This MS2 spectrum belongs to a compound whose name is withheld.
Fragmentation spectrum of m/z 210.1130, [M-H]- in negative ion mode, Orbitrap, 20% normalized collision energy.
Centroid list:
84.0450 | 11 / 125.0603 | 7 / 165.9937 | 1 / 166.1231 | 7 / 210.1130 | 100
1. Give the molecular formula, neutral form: C11H17NO3
2. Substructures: carboxylic acid, amide
3. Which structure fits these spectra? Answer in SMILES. O=C(O)C1CCC(NC(=O)C2CC2)CC1
